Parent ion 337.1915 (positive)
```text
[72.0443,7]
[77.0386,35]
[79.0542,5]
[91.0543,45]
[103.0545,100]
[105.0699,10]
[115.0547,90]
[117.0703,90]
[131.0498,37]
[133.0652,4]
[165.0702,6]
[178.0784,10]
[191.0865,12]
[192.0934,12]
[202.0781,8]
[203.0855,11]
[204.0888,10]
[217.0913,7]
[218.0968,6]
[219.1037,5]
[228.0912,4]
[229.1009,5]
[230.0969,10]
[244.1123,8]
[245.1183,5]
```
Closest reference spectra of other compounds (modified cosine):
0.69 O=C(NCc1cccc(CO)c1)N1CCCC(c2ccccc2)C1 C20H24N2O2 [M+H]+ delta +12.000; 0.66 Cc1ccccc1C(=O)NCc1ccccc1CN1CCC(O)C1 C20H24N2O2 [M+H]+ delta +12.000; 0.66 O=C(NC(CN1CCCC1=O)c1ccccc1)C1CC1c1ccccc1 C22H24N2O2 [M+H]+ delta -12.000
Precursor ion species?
[M+H]+
Formulas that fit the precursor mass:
C21H24N2O2 (+1.3 ppm), C18H28ClF3 (+3.2 ppm), C11H25FN8OS (-4.1 ppm), C10H24N8O5 (-8.2 ppm), C18H28N2O2S (-8.7 ppm); 32 CHNOPSFCl formulas within 10 ppm
Candidate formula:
C21H24N2O2
What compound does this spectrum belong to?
N,N-dimethyl-3-{2-[(1-phenylcyclopropyl)formamido]ethyl}benzamide
Inferred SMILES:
CN(C)C(=O)c1cccc(CCNC(=O)C2(c3ccccc3)CC2)c1
Instrument:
Bruker timsTOF Pro 2
Collision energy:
60 eV
Collision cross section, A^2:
178.8
